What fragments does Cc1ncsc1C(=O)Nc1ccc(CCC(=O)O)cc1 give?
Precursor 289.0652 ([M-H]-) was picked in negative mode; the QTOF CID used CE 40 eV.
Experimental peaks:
#mz|Abundance|ion
70.9967|100|
98.0072|53|C4H4NS-
118.0305|22|C7H4NO-
146.0609|7|C9H8NO-
190.0506|13|C10H8NO3-
CCS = 171.1
